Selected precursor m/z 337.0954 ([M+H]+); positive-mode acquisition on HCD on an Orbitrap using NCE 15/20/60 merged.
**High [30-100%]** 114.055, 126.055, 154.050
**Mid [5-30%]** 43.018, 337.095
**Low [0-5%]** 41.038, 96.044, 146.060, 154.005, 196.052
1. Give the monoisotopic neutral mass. 336.0877
2. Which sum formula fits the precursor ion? C16H18ClN2O4+
3. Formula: C16H17ClN2O4
4. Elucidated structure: Cc1cc(COCC(=O)N2CC(C)Oc3ccc(Cl)cc32)no1
5. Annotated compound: 1-(6-chloro-2-methyl-3,4-dihydro-2H-1,4-benzoxazin-4-yl)-2-[(5-methyl-1,2-oxazol-3-yl)methoxy]ethan-1-one
